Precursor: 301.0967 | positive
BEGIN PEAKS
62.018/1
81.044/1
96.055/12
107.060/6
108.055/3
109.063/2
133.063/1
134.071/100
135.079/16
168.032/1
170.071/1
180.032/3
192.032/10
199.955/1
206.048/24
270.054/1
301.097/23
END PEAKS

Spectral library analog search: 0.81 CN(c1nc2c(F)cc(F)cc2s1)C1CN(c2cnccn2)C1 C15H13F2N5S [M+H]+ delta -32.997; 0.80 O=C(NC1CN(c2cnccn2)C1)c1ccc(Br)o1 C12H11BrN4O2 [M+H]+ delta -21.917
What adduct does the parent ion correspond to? [M+H]+
Possible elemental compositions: C14H13ClN6 (+1.3 ppm), C9H18F2N4OS2 (+1.4 ppm), C9H18FN2O6P (+2.6 ppm), C8H17FN4O5S (-3.2 ppm), C12H9FN8O (+3.6 ppm); 25 CHNOPSFCl formulas within 5 ppm
Give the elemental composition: C14H13ClN6
Assign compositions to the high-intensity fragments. 206.048 C10H9ClN3+, 192.032 C9H7ClN3+, 135.079 C7H9N3+, 134.071 C7H8N3+, 96.055 C4H6N3+
Propose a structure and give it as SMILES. CN(c1ncc(C#N)cc1Cl)C1CN(c2cnccn2)C1
Instrument: Orbitrap ID-X
Which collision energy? NCE 30
